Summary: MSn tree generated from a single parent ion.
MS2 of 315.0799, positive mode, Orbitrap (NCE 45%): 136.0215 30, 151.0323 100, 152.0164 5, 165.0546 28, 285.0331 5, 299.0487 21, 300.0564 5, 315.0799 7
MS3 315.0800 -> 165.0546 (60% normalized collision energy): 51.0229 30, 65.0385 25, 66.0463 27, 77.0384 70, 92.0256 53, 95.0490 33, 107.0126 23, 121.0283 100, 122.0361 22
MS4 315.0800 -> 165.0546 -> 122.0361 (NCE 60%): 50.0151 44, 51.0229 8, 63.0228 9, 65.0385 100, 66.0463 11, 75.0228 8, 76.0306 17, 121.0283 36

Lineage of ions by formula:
C16H15N2O3S+ -(C7H6N2S)-> C9H9O3+ -(C2H3O)-> C7H6O2+
ADDUCT	[M+H]+
FORMULA	C16H14N2O3S
SMILES	COc1cccc(C(=O)Nc2ccc3ncsc3c2)c1OC
